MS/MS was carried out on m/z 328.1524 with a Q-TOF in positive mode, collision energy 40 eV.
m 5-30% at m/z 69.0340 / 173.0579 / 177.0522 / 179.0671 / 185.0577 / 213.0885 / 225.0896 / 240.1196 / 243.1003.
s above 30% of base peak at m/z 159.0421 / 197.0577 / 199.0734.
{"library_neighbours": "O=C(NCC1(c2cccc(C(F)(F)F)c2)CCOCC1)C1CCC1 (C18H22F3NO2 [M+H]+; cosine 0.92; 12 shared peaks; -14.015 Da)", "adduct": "[M+H]+", "candidate_formulas": "C17H20F3NO2 (+1.6 ppm), C14H30ClNOS2 (-1.9 ppm), C23H18FN (+8.5 ppm); 43 CHNOPSFCl formulas within 10 ppm", "formula": "C17H20F3NO2", "smiles": "O1CCC(CNC(=O)C2CC2)(c2cccc(C(F)(F)F)c2)CC1"}
